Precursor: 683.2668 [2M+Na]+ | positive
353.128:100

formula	C18H19FN2O3
precursor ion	C36H38F2N4NaO6+
rdbe	10
instrument	Bruker timsTOF Pro 2
collision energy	20 eV
ccs	277.0
